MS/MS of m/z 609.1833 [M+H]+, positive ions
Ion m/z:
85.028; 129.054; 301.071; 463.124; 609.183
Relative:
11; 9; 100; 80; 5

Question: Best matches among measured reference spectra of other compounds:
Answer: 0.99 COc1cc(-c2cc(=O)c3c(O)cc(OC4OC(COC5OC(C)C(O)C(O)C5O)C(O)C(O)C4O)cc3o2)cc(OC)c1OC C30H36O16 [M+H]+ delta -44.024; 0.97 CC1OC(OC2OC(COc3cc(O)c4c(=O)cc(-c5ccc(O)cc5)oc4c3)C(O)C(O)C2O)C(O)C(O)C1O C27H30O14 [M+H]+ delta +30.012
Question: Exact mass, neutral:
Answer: 608.1741
Question: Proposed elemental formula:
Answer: C28H32O15
Question: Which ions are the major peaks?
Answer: 463.124 C22H23O11+; 301.071 C16H13O6+; 85.028 C4H5O2+
Question: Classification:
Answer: Phenylpropanoids and polyketides > Flavonoids > Flavonoid glycosides
Question: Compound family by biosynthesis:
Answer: Shikimates and Phenylpropanoids / Flavonoids / Flavones
Question: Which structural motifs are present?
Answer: phenol, alcohol, methoxy, glycoside, benzene ring
Question: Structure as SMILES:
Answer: COc1ccc(-c2cc(=O)c3c(O)cc(OC4OC(COC5OC(C)C(O)C(O)C5O)C(O)C(O)C4O)cc3o2)cc1O
Question: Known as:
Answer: diosmin
Question: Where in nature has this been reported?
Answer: Citrus reticulata, Citrus deliciosa and others
Question: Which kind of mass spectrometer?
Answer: Orbitrap ID-X
Question: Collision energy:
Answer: NCE 15
